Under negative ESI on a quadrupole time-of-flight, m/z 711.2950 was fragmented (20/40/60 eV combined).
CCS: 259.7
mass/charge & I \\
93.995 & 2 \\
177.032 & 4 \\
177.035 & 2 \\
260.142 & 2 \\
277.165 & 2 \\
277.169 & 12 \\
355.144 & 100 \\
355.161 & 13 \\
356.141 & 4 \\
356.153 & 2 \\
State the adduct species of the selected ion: [2M-H]-
What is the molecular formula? C15H24N4O4S
Which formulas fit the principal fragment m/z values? 355.144 C15H23N4O4S-
Suggested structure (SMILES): CC1Cc2c(C(=O)N3CCCN(S(C)(=O)=O)CC3)n[nH]c2C(C)O1
Substance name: rac-1-[(5R,7S)-5,7-dimethyl-1H,4H,5H,7H-pyrano[3,4-c]pyrazole-3-carbonyl]-4-methanesulfonyl-1,4-diazepane
